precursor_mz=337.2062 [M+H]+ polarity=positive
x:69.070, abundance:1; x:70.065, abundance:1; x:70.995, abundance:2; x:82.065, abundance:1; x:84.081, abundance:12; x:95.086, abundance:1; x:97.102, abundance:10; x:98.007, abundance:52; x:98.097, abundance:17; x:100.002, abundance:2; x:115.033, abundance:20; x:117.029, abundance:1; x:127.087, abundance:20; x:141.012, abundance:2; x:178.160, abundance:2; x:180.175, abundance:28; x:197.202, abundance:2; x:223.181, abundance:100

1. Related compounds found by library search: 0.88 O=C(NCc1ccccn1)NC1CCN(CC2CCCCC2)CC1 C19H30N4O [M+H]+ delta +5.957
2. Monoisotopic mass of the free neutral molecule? 336.1984
3. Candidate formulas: C17H28N4OS (+1.6 ppm), C14H26F2N4O3 (+4.8 ppm), C9H24F4N8O (-5.9 ppm); 24 CHNOPSFCl formulas within 10 ppm
4. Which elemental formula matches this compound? C17H28N4OS
5. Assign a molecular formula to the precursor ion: C17H29N4OS+
6. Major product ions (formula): 223.181 C13H23N2O+; 180.175 C12H22N+; 98.007 C4H4NS+
7. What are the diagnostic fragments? 84.081 = tetrahydropyridinium (piperidine type)
8. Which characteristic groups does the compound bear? tertiary amine, urea, piperidine, thiazole
9. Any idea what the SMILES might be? O=C(NCc1cscn1)NC1CCN(CC2CCCCC2)CC1
10. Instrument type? Bruker timsTOF Pro 2
11. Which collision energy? 40 eV
12. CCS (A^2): 184.2
